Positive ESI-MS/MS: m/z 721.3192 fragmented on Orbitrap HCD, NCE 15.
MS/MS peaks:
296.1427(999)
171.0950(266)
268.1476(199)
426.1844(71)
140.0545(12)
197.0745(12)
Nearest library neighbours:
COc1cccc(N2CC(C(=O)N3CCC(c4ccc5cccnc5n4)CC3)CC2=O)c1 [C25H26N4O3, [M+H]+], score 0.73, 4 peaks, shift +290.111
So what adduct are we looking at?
[M+H]+
Based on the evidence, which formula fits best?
C37H48N6O5S2
Which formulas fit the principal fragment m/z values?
296.1427 C14H22N3O2S+; 268.1476 C13H22N3OS+; 171.0950 C8H15N2S+
Based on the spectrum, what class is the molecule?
Amino acids, peptides, and analogues
Groups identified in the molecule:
amide, alcohol, urea, carbamate, benzene ring, thiazole
Inferred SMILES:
CC(C)c1nc(CN(C)C(=O)NC(C(=O)NC(Cc2ccccc2)CC(O)C(Cc2ccccc2)NC(=O)OCc2cncs2)C(C)C)cs1
Identify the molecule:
ritonavir
